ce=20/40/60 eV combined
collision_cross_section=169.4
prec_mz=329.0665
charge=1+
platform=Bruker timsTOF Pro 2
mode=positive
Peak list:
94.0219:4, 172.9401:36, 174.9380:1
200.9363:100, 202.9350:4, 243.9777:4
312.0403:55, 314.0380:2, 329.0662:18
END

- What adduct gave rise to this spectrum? [M+H]+
- MONOISOTOPIC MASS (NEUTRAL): 328.0587
- Write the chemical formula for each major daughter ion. 312.0403 C14H16BrFNO+; 243.9777 C9H8BrFNO+; 200.9363 C7H3BrFO+; 172.9401 C6H3BrF+; 94.0219 C6H3F+
- How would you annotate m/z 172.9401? C6H3BrF+
- Deduce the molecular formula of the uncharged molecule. C14H18BrFN2O
- Sum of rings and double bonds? 6
- Structural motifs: amide, primary amine, benzene ring, piperidine, aryl fluoride, aryl bromide
- Compound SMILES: CC(N)C1CCCN(C(=O)c2ccc(Br)c(F)c2)C1
